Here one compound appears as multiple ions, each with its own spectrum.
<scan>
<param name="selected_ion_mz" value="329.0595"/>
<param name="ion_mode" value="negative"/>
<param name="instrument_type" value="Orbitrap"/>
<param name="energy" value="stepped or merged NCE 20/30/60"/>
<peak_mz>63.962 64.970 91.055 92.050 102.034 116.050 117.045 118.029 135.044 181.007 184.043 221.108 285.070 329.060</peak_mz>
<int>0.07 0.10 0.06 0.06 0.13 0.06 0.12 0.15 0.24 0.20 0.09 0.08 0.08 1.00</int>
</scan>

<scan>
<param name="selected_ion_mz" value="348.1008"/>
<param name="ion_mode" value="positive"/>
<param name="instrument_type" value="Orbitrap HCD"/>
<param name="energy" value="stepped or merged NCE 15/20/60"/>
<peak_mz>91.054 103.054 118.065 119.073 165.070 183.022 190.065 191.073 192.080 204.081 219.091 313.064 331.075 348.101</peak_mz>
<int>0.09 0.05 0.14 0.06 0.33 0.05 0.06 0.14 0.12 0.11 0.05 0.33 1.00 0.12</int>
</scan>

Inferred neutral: 330.0668 from 329.0595 as [M-H]-; 330.0670 from 348.1008 as [M+NH4]+
1. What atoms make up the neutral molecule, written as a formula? C16H14N2O4S
2. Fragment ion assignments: from the [M+NH4]+ precursor, 331.075 C16H15N2O4S+, 313.064 C16H13N2O3S+, 119.073 C8H9N+, 118.065 C8H8N+, 91.054 C7H7+
3. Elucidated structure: N#Cc1ccccc1S(=O)(=O)NCCc1cccc(C(=O)O)c1
